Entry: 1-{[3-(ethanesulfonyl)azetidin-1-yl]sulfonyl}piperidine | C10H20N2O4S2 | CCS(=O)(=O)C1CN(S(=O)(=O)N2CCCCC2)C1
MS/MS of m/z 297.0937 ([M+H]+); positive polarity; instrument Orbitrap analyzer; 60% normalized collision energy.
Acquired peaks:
```text
{85.0882, 3}
{84.0804, 100}
{82.0648, 2}
{79.0209, 3}
{77.0053, 2}
{67.0539, 2}
{61.0104, 4}
{56.0492, 23}
{55.0540, 25}
{42.0337, 29}
```
